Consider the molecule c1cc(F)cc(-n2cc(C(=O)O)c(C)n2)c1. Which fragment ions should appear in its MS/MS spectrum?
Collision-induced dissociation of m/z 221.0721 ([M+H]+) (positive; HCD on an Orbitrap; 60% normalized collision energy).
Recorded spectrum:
42.034 : 37%; 83.029 : 13%; 89.039 : 13%; 103.054 : 16%; 109.045 : 100% <C7H6F+>; 113.040 : 29%; 123.035 : 25%; 134.040 : 18%; 135.048 : 41%; 160.043 : 13% <C9H5FN2+>
